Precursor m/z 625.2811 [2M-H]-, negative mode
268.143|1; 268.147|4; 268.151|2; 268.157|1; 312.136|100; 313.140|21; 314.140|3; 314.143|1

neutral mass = 313.1438
formula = C14H20FN3O4
precursor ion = C28H39F2N6O8-
fragments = 312.136 C14H19FN3O4-; 268.147 C13H19FN3O2-
name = 3-{1-[(3-fluoropropoxy)carbonyl]piperidin-3-yl}-1-methyl-1H-pyrazole-5-carboxylic acid
smiles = Cn1nc(C2CCCN(C(=O)OCCCF)C2)cc1C(=O)O
instrument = Bruker timsTOF Pro 2
collision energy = 20 eV
ccs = 245.1
